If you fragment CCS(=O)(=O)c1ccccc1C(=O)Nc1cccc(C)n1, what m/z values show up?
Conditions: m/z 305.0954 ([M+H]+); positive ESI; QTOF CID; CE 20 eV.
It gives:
• 86.060: 5
• 111.027: 7 C6H7S+
• 168.996: 19 C7H5O3S+
• 170.093: 5
• 197.027: 100 C9H9O3S+
• 199.024: 6
• 305.096: 39 C15H17N2O3S+
CCS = 164.7
